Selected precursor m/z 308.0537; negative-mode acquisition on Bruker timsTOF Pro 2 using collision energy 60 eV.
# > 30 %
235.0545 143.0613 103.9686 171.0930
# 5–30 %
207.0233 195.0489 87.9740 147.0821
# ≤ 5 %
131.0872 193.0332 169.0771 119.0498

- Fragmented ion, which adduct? [M-H]-
- Exact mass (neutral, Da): 309.0606
- Exercise: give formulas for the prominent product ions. 195.0489 C10H11O2S-, 193.0332 C10H9O2S-, 131.0872 C10H11-
- What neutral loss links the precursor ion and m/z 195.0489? C3H3N3S
- Chemical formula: C13H15N3O2S2
- Which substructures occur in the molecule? sulfonamide, benzene ring
- Best-matching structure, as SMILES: Cc1nnc(NS(=O)(=O)c2ccc3c(c2)CCCC3)s1
